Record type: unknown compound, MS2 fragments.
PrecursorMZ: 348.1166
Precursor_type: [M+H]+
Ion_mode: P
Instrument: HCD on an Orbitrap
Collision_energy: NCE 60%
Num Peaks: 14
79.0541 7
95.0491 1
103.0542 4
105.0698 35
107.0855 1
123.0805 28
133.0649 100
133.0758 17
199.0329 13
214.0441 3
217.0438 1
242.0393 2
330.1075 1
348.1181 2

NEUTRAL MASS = 347.1092
PRECURSOR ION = C20H18N3OS+
FORMULA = C20H17N3OS
GROUPS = amide; benzene ring; imidazole; thiazole
SMILES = Cc1ccc(C(=O)Nc2cccc(-c3cn4ccsc4n3)c2)cc1C
